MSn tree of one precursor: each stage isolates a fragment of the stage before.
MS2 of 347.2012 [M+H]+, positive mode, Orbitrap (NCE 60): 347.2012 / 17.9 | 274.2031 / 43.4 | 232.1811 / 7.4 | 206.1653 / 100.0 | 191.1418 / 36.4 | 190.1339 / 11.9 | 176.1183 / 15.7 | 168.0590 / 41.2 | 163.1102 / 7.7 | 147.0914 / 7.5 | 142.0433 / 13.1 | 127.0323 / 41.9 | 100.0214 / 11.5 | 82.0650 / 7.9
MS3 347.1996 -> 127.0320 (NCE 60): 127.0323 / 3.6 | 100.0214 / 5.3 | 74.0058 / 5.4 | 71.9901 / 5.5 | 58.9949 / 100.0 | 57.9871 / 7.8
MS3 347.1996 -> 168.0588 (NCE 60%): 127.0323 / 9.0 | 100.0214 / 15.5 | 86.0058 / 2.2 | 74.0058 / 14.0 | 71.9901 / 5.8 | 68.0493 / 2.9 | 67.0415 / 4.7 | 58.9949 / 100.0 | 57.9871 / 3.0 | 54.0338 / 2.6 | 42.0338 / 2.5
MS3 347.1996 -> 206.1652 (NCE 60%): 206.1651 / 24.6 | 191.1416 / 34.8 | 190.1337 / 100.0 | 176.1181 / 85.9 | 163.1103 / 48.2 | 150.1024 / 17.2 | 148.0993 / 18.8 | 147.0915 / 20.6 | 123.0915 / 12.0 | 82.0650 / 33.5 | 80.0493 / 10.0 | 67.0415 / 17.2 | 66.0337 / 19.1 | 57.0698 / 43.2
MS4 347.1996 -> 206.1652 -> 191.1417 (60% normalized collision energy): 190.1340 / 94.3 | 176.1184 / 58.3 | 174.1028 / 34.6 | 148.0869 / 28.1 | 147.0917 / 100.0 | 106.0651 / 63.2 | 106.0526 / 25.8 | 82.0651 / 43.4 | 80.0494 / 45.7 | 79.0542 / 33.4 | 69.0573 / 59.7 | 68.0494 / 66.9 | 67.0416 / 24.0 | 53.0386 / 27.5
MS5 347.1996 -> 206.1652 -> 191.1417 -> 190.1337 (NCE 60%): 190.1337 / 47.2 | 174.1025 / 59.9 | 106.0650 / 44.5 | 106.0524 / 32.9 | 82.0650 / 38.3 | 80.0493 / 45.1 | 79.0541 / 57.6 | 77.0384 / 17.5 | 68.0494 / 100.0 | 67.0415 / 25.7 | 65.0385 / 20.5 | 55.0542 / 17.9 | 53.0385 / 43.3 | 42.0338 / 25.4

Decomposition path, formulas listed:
C17H27N6S+ -(C12H20N4)-> C5H7N2S+
C17H27N6S+ -(C10H17N3)-> C7H10N3S+
C17H27N6S+ -(C5H7N3S)-> C12H20N3+ -(CH3)-> C11H17N3+ -(H)-> C11H16N3+
What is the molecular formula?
C17H26N6S
Annotated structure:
Cc1nsc(N2CCN(c3nc(C(C)(C)C)nc(C)c3C)CC2)n1
